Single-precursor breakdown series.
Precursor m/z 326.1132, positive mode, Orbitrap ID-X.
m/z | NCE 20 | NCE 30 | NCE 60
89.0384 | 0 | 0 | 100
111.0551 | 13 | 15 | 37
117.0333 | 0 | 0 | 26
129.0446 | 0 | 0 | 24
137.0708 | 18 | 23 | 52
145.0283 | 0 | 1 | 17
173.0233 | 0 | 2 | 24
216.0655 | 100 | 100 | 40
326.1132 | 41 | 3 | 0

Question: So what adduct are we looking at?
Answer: [M+H]+
Question: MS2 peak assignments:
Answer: 216.0655 C12H10NO3+, 173.0233 C10H5O3+, 145.0283 C9H5O2+, 137.0708 C7H9N2O+, 117.0333 C8H5O+, 111.0551 C5H7N2O+
Question: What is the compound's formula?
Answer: C17H15N3O4
Question: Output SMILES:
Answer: Cc1ccc(=O)n(CCNC(=O)c2cc(=O)c3ccccc3o2)n1
